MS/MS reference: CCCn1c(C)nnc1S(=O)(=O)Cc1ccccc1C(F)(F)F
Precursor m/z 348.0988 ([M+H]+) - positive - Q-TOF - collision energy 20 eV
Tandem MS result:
S, 30-100%	159.042 [C8H6F3+], 284.137, 348.100 [C14H17F3N3O2S+]
M, 5-30%	222.084, 242.091, 264.132, 286.047 [C11H10F2N3O2S+], 306.052 [C11H11F3N3O2S+]
CCS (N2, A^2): 164.7
